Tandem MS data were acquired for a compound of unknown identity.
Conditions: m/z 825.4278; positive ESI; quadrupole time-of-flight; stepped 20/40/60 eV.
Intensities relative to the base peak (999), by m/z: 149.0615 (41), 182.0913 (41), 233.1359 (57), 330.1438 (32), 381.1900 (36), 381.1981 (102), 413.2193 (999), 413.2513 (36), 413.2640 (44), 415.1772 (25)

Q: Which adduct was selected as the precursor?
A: [2M+H]+
Q: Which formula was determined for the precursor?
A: C44H57N8O8+
Q: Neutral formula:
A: C22H28N4O4
Q: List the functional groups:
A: amide; methoxy; benzene ring; piperidine; morpholine
Q: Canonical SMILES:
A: COCc1ccc(C(=O)N2CCCC(n3ncc(N4CCOCC4)cc3=O)C2)cc1
Q: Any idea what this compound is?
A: 2-{1-[4-(methoxymethyl)benzoyl]piperidin-3-yl}-5-(morpholin-4-yl)-2,3-dihydropyridazin-3-one
